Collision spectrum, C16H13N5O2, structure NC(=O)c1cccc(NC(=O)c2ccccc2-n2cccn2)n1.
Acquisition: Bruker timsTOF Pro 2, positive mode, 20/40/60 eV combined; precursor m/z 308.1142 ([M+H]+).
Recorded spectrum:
Peak	Peak m/z	height	Ion
1	89.039	0.058	C7H5+
2	102.035	0.024	C7H4N+
3	116.050	0.116
4	130.029	0.030
5	144.045	0.046
6	145.041	0.051
7	171.056	1.000	C10H7N2O+
CCS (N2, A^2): 165.6
